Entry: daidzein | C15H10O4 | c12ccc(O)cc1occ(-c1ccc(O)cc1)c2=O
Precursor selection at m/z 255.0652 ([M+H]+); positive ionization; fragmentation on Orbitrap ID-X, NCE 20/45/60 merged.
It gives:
m/z | rel_int
:--- | :---
65.0383 | 50
81.0332 | 36
91.0539 | 164
128.0619 | 52
137.0231 | 148
152.0620 | 76
153.0697 | 80
171.0804 | 32
181.0647 | 108
199.0753 | 197
227.0704 | 63
237.0548 | 39
255.0651 | 1000
